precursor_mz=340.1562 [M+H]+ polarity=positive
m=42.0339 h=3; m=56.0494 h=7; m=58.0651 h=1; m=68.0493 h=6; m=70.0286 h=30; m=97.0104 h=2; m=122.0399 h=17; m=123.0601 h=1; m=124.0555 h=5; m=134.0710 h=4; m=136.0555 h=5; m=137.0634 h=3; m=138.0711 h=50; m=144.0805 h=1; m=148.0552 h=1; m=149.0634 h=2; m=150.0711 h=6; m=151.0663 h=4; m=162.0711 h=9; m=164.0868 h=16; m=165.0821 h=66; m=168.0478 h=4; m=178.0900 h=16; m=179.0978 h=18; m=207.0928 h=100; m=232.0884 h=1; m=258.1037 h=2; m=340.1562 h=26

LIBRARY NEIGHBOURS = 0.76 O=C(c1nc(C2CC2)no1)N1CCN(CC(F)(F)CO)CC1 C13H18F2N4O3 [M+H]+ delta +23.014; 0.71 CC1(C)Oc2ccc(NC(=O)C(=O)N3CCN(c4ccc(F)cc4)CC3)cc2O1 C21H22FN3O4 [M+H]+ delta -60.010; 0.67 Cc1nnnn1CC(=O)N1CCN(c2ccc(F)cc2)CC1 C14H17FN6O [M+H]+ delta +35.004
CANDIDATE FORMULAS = C10H19F6N5O (-1.3 ppm), C18H18FN5O (-1.8 ppm), C12H23ClF5N3 (-3.4 ppm), C13H21N7O2S (+3.5 ppm); 20 CHNOPSFCl formulas within 5 ppm
FORMULA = C18H18FN5O
FRAGMENTS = 207.0928 C11H12FN2O+, 165.0821 C9H10FN2+, 138.0711 C8H9FN+
SMILES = Cc1cn2nc(C(=O)N3CCN(c4ccccc4F)CC3)ccc2n1
INSTRUMENT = Orbitrap ID-X
COLLISION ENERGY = NCE 45
